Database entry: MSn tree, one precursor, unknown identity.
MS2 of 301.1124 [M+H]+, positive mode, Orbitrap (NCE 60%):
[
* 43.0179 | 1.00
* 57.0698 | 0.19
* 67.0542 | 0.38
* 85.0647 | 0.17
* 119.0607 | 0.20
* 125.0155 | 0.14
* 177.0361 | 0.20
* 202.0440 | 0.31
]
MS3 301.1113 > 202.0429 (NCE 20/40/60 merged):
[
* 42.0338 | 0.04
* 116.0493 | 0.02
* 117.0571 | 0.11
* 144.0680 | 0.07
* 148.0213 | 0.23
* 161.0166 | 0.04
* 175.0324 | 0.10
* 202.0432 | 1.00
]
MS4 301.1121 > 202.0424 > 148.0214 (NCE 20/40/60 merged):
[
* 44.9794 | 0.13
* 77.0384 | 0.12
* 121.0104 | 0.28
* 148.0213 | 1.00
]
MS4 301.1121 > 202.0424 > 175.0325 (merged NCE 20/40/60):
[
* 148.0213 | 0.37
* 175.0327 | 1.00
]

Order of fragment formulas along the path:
C15H17N4OS+ -(C5H9NO)-> C10H8N3S+ -(C2H2N2)-> C8H6NS+
C15H17N4OS+ -(C5H9NO)-> C10H8N3S+ -(CHN)-> C9H7N2S+
Question: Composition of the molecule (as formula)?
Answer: C15H16N4OS
Question: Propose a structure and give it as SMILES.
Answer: N#CCSc1nc(NCC2CCCO2)c2ccccc2n1
